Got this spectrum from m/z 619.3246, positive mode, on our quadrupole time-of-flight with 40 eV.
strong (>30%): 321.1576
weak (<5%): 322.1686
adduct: [2M+Na]+
formula: C18H22N2O2
fragments: 321.1576 C18H22N2NaO2+
